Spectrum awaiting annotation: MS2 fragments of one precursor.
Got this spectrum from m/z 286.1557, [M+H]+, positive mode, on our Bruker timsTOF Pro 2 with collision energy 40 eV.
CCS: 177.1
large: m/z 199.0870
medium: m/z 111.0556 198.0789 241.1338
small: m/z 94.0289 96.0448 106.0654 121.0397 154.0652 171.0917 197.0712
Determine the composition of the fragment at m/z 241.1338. C15H17N2O+
Which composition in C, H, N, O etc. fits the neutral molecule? C16H19N3O2
Ring/double-bond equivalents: 9
Which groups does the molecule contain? amide; primary amine; benzene ring; pyridine
Enter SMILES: CCCOc1cncc(NC(=O)C(N)c2ccccc2)c1
Name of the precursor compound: 2-amino-2-phenyl-N-(5-propoxypyridin-3-yl)acetamide
